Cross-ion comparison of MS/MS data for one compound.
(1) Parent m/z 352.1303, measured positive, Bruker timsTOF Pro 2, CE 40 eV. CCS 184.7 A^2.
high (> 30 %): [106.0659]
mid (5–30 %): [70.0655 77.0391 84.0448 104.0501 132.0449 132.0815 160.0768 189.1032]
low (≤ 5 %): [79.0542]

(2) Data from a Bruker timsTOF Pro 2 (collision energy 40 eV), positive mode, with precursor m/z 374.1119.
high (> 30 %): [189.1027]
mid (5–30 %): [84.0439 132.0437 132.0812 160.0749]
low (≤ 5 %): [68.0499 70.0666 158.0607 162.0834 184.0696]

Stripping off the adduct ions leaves 351.1230 from 352.1303 as [M+H]+, 351.1227 from 374.1119 as [M+Na]+.
1. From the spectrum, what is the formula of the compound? C19H17N3O4
2. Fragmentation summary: from the [M+Na]+ precursor, 189.1027 C11H13N2O+; 160.0749 C10H10NO+; 132.0812 C9H10N+; 132.0437 C8H6NO+; 84.0439 C4H6NO+
3. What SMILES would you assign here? CN(C(=O)c1cc(-c2ccco2)on1)C1CCN(c2ccccc2)C1=O
